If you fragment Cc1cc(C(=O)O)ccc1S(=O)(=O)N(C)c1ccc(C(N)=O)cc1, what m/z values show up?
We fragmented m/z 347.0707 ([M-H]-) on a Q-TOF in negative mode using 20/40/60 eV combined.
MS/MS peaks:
moz <- c(347.0717, 303.0814, 260.0748, 239.1188, 197.9985, 196.1135, 170.0281, 155.0167, 154.0097, 148.0642, 137.0074, 134.0373, 90.0475)
intensity <- c(100, 91, 2, 20, 6, 2, 6, 7, 4, 11, 4, 15, 8)
assignment <- c("C16H15N2O5S-", "C15H15N2O3S-", "C14H14NO2S-", NA, "C8H6O4S-", NA, "C7H8NO2S-", "C7H7O2S-", "C7H6O2S-", "C8H8N2O-", "C7H5OS-", "C8H6O2-", "C7H6-")
CCS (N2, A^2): 170.4
